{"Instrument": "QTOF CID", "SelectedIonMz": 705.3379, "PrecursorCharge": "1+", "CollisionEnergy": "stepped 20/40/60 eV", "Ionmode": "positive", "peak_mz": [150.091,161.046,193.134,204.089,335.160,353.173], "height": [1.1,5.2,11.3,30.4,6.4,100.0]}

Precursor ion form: [2M+H]+. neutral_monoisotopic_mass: 352.1648. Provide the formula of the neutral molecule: C18H20N6O2. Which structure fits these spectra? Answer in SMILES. COc1ccccc1C1CN(C(=O)Cc2nc3ncccn3n2)CCN1.
